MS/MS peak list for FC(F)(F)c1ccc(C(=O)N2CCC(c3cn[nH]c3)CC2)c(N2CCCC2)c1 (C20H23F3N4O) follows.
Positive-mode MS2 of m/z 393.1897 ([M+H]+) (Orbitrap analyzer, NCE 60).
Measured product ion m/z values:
Big peaks (> 30 %): 155.0728 224.0682 [C12H9F3N+] 242.0786 [C12H11F3NO+]
Mid-size peaks (5–30 %): 154.0650 [C11H8N+] 177.0511 [C11H7F2+] 204.0619 [C12H8F2N+]
Small peaks (≤ 5 %): 200.0317 [C9H5F3NO+] 214.0475 [C10H7F3NO+]
